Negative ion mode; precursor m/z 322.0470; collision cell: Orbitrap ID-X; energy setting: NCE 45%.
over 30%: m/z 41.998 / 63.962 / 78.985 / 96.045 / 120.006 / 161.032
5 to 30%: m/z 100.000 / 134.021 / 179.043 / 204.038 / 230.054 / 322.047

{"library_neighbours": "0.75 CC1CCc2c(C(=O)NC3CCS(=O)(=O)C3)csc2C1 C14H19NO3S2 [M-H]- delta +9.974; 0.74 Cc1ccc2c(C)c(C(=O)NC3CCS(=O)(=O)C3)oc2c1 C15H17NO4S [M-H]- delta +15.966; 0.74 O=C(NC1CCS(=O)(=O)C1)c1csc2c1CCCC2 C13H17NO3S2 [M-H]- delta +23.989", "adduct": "[M-H]-", "formula": "C11H12F3N3O3S", "precursor_ion": "C11H11F3N3O3S-", "rdbe": "6", "smiles": "O=S1(=O)CCC(NC(=O)c2cc(C(F)(F)F)nc(C)n2)C1"}
